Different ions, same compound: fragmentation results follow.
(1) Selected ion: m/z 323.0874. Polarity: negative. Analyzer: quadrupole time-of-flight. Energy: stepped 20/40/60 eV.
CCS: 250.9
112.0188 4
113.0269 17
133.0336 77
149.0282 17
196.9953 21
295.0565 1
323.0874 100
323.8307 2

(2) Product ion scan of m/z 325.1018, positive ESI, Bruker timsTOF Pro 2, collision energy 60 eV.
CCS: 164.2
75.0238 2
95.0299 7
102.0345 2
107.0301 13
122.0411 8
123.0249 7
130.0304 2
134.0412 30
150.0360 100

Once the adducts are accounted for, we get 324.0947 from 323.0874 as [M-H]-, 324.0945 from 325.1018 as [M+H]+.
FORMULA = C15H17FN2O3S
FRAGMENTS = from the [M-H]- precursor, 196.9953 C8H4FNO2S-; 112.0188 C8H2N-
SMILES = O=S(=O)(c1c[nH]c2cccc(F)c12)N1CCOCC12CCC2
